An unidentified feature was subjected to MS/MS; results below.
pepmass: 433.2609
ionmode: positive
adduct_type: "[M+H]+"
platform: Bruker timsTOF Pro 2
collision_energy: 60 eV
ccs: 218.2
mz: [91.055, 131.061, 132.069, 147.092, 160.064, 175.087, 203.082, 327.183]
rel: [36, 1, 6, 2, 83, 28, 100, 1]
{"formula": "C26H32N4O2", "smiles": "CC1C(=O)Nc2cc(C(=O)N3CCC4(CCN(Cc5ccccc5)C4)CC3)ccc2N1C"}
